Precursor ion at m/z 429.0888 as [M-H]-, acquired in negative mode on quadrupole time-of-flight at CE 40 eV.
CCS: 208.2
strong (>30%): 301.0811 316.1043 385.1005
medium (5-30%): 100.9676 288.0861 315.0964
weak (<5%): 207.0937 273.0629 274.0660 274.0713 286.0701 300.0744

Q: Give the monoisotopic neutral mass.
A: 430.0963
Q: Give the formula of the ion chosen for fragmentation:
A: C22H16F3N2O2S-
Q: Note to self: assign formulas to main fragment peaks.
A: 385.1005 C21H16F3N2S-, 316.1043 C20H16N2S-, 315.0964 C20H15N2S-
Q: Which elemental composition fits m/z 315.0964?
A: C20H15N2S-
Q: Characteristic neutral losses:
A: CO2 (carbon dioxide) to 385.1005
Q: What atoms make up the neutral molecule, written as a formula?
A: C22H17F3N2O2S
Q: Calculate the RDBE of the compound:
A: 14
Q: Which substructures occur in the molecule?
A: carboxylic acid, tertiary amine, thioether, benzene ring, pyridine, trifluoromethyl
Q: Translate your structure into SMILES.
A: CN1CC(=Cc2ccc(SC(F)(F)F)cc2)c2nc3ccccc3c(C(=O)O)c2C1
